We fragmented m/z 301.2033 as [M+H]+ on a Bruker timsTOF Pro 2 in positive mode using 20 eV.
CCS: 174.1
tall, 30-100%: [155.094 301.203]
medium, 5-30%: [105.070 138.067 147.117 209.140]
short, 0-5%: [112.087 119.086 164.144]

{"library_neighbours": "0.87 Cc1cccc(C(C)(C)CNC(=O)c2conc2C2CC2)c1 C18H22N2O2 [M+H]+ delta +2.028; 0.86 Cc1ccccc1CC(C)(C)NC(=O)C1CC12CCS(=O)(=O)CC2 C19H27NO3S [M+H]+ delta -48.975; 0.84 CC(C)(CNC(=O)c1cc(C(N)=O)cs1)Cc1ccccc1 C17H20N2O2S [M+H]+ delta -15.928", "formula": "C17H24N4O", "precursor_ion": "C17H25N4O+", "fragments": "155.094 C6H11N4O+; 147.117 C11H15+; 138.067 C6H8N3O+", "smiles": "Cc1ccccc1C(C)(C)CNC(=O)Nc1cc(C)n(C)n1", "name": "3-(1,5-dimethyl-1H-pyrazol-3-yl)-1-[2-methyl-2-(2-methylphenyl)propyl]urea"}
